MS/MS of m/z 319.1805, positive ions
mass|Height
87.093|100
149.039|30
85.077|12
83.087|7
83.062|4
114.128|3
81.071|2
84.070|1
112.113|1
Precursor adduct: [M+H]+. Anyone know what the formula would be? C13H26N4O3S. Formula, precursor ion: C13H27N4O3S+. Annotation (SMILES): C1CCC(N(C)S(=O)(=O)N2CCN(C(=O)NC)CC2)CC1. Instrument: Bruker timsTOF Pro 2. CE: 40 eV. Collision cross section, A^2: 171.4.
